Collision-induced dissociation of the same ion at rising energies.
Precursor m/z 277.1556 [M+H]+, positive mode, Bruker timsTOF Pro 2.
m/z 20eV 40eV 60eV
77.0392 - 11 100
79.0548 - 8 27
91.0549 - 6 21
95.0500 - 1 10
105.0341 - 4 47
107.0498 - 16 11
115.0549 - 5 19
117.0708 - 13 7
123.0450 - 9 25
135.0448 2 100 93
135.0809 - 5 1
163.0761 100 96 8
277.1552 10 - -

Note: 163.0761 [C10H11O2+] is the top peak at low CE, replaced by 77.0392 [C6H5+] once the energy is high.
- Determine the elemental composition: C15H20N2O3
- SMILES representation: O=C1NCCCC1NCc1cccc2c1OCCCO2
